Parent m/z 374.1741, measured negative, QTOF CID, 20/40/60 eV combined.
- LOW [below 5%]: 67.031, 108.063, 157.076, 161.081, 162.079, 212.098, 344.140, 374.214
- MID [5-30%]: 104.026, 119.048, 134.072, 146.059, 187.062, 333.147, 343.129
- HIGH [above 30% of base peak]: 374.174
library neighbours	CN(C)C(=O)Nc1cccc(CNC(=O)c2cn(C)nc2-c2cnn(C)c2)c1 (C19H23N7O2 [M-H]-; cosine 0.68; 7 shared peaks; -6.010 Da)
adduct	[M-H]-
formula	C20H21N7O
rdbe	14
groups	amide, benzene ring, pyrazole
smiles	c1(CNC(=O)c2cn(C)nc2-c2cnn(C)c2)cccc(Cn2cccn2)c1
name	1,1'-dimethyl-N-({3-[(1H-pyrazol-1-yl)methyl]phenyl}methyl)-1H,1'H-[3,4'-bipyrazole]-4-carboxamide
